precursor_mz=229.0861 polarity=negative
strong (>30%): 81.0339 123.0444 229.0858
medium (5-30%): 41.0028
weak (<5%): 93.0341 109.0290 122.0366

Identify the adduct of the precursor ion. [M-H]-. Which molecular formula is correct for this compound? C14H14O3. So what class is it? Phenylpropanoids and polyketides > Stilbenes. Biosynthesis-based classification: Shikimates and Phenylpropanoids; Stilbenoids. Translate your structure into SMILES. Oc1ccc(CCc2cc(O)cc(O)c2)cc1. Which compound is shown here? Dihydroresveratrol. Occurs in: Hydrangea serrata, Hydrangea macrophylla. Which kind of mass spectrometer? Orbitrap ID-X. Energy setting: merged NCE 20/30/60.
